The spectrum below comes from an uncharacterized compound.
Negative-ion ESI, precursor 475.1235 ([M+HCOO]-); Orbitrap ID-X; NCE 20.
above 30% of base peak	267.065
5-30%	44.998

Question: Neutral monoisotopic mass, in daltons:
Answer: 430.1264
Question: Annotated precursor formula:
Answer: C23H23O11-
Question: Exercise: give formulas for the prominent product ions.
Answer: 267.065 C16H11O4-, 44.998 CHO2-
Question: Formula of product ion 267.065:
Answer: C16H11O4-
Question: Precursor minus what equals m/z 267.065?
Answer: C7H12O7
Question: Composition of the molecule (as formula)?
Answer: C22H22O9
Question: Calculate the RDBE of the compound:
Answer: 12
Question: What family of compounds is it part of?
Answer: Isoflavonoids / Isoflavonoid O-glycosides
Question: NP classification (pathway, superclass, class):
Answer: Shikimates and Phenylpropanoids / Isoflavonoids
Question: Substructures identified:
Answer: alcohol, methoxy, glycoside, benzene ring
Question: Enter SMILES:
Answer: c12ccc(OC3OC(CO)C(O)C(O)C3O)cc1occ(-c1ccc(OC)cc1)c2=O
Question: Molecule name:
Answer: Ononin
Question: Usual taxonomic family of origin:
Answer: Fabaceae
